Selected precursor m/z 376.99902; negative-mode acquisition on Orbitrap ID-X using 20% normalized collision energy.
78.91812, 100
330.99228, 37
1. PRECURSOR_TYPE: [M+HCOO]-
2. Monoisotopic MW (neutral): 332.0008
3. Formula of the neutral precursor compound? C11H13BrN2O5
4. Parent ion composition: C12H14BrN2O7-
5. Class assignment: Pyrimidine nucleosides / Pyrimidine 2-deoxyribonucleosides
6. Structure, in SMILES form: O=c1[nH]c(=O)n(C2CC(O)C(CO)O2)cc1C=CBr
7. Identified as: Brivudine
